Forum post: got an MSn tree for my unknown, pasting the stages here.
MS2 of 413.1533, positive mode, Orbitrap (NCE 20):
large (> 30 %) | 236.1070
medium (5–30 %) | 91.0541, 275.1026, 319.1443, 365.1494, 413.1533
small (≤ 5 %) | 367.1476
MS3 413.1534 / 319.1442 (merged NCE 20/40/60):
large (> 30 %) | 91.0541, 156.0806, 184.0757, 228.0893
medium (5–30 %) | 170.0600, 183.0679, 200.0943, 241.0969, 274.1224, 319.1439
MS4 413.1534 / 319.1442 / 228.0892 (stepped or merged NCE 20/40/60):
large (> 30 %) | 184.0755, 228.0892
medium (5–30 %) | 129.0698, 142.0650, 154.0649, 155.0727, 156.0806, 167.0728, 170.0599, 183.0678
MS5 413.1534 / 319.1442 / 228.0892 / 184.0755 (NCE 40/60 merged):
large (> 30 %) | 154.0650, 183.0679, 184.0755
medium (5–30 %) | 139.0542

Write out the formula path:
C22H25N2O4S+, minus C2H6O2S gives C20H19N2O2+, minus C7H7 gives C13H12N2O2+, minus CH2NO gives C12H10NO+
adduct	[M+H]+
formula	C22H24N2O4S
smiles	CSCCC(NC(=O)Cn1ccc2cc(OCc3ccccc3)ccc21)C(=O)O
